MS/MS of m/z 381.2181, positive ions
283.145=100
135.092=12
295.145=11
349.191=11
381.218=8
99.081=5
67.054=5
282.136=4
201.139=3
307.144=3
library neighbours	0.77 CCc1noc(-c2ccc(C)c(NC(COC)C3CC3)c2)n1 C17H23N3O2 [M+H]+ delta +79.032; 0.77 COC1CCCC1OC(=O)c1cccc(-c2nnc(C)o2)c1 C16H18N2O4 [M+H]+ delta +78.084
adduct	[M+H]+
neutral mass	380.2100
candidate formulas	C15H30ClFN6O2 (+1.4 ppm), C23H28N2O3 (+2.2 ppm), C20H32ClF3O (+3.8 ppm), C20H30ClFN4 (-9.2 ppm); 53 CHNOPSFCl formulas within 10 ppm
formula	C23H28N2O3
neutral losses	CH4O (methanol) to 349.191
smiles	COCC(Nc1ccc2c(c1)N(C(=O)Cc1cccc(OC)c1)CC2)C1CC1
instrument	Bruker timsTOF Pro 2
collision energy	20 eV
ccs	200.6
